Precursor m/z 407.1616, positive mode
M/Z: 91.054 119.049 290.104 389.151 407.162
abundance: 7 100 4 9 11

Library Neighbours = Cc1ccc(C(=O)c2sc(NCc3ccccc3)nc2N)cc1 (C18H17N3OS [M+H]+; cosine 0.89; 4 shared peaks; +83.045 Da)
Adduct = [M+H]+
Formula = C24H18N6O
Fragments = 389.151 C24H17N6+, 119.049 C8H7O+, 91.054 C7H7+
Smiles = Cc1ccccc1C(=O)Nc1ccc(-c2ccc3nnc(-c4ccccn4)n3n2)cc1
Instrument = Orbitrap ID-X
Collision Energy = 45% (normalized)
